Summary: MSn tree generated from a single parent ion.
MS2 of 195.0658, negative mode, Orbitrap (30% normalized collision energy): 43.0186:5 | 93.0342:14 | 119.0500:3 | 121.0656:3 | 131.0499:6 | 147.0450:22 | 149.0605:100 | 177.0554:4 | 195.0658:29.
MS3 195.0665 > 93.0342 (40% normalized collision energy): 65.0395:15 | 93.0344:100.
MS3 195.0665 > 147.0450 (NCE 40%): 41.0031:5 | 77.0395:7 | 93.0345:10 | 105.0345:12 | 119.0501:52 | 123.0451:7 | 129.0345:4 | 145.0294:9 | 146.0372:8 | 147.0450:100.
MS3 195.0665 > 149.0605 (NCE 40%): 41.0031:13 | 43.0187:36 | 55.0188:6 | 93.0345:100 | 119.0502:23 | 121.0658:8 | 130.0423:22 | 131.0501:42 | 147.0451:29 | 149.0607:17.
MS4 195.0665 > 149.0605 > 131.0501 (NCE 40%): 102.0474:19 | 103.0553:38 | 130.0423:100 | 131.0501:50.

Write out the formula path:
C10H11O4- -(C4H6O3)-> C6H5O-
C10H11O4- -(CH4O2)-> C9H7O2-
C10H11O4- -(CH2O2)-> C9H9O2- -(H2O)-> C9H7O-
1. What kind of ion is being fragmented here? [M-H]-
2. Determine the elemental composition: C10H12O4
3. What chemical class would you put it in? Benzenoids > Phenols > 1-hydroxy-2-unsubstituted benzenoids
4. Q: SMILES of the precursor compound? O=C(O)C(O)CCc1ccc(O)cc1
